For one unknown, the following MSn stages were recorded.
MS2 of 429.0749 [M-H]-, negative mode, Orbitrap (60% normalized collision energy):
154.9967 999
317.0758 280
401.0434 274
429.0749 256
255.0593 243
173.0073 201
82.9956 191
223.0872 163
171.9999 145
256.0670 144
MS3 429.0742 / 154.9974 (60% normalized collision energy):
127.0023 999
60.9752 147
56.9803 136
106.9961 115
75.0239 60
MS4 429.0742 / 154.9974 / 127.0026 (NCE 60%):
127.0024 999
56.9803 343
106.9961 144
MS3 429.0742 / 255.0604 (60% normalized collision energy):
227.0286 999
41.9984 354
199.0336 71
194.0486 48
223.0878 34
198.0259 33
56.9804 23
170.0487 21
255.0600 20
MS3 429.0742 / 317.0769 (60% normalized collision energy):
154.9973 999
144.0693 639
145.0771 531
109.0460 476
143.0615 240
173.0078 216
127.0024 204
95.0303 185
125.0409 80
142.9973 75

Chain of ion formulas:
C21H18FN2O3S2-, minus C14H14N2O2S gives C7H4FOS-, minus CO gives C6H4FS-
C21H18FN2O3S2-, minus C5H4OS gives C16H14FN2O2S-
{"formula": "C21H19FN2O3S2", "smiles": "c1cc(S(=O)(=O)Nc2ccc3c(c2)N(C(=O)c2cccs2)CCC3)c(C)cc1F"}
